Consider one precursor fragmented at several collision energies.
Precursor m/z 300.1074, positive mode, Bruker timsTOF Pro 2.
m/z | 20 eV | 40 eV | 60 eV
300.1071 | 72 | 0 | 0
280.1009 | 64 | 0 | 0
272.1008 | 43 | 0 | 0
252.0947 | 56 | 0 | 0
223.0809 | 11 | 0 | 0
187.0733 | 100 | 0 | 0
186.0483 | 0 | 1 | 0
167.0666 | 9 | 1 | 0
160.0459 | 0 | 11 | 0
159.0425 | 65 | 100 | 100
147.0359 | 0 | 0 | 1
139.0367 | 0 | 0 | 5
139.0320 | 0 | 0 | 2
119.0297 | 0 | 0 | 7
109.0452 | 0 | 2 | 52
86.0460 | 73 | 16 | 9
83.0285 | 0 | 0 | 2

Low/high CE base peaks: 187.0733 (C10H10F3+) / 159.0425 (C8H6F3+).
ADDUCT	[M+H]+
FRAGMENTS	280.1009 C12H12F2N5O+, 187.0733 C10H10F3+, 159.0425 C8H6F3+, 109.0452 C7H6F+, 86.0460 CH4N5+
FORMULA	C12H12F3N5O
SMILES	CCC(C(=O)Nc1nnn[nH]1)c1cccc(C(F)(F)F)c1
